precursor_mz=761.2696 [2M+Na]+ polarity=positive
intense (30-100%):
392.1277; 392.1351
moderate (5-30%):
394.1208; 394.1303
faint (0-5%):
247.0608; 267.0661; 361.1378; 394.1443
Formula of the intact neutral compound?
C21H23NO3S
Parent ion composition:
C42H46N2NaO6S2+
MS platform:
Bruker timsTOF Pro 2
Collision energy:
40 eV
